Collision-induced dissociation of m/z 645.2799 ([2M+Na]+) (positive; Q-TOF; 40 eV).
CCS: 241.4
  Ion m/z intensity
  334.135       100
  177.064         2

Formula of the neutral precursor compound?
C15H19F2N3O2
Precursor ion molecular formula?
C30H38F4N6NaO4+
